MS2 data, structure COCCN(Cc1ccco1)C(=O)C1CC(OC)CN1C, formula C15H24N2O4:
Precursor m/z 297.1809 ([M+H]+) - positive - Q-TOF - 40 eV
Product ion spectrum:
ProductMz,RelativeIntensity
82.0664,999
114.0923,736
81.0349,87
112.0766,32
Ion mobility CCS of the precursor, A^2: 165.8
